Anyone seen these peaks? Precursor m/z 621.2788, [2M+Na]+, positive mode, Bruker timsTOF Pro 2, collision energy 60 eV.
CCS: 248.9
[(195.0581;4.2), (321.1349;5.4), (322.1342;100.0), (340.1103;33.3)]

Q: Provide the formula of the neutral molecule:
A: C14H19F2N3O2
Q: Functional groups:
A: amide; piperidine; pyrrolidine; pyrazole
Q: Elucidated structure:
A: Cn1nc(C(=O)N2C3CCC2CC(CC(F)F)C3)cc1O
